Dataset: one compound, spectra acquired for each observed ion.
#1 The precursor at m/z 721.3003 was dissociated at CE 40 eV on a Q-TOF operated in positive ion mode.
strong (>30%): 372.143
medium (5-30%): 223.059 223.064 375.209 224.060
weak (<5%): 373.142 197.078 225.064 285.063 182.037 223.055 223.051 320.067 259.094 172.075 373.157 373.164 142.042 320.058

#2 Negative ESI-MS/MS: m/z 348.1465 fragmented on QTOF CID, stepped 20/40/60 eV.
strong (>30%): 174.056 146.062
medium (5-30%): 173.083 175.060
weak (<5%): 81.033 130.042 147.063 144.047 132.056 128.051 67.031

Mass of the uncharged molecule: 349.1555 from 721.3003 as [2M+Na]+; 349.1538 from 348.1465 as [M-H]-.
{"formula": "C19H19N5O2", "fragments": "from the [2M+Na]+ precursor, 372.143 C19H19N5NaO2+, 223.059 C10H8N4NaO+", "smiles": "c1cccc2c1CC(O)C2NC(=O)Nc1ccnn1Cc1ccccn1", "name": "3-[(1S,2R)-2-hydroxy-2,3-dihydro-1H-inden-1-yl]-1-{1-[(pyridin-2-yl)methyl]-1H-pyrazol-5-yl}urea"}
